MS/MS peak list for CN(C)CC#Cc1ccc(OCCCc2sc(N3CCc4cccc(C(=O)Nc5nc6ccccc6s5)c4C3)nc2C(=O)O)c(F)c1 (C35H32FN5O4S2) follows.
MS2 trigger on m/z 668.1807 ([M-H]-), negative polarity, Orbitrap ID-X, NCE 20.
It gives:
57.975 : 5
139.033 : 12 (C6H7N2S-)
192.083 : 60 (C11H11FNO-)
279.059 : 4
306.070 : 7
308.085 : 16
312.117 : 3
332.123 : 11
333.080 : 100
350.041 : 6
352.057 : 6
359.160 : 16
431.099 : 25
624.188 : 21 (C34H31FN5O2S2-)
668.178 : 36 (C35H31FN5O4S2-)
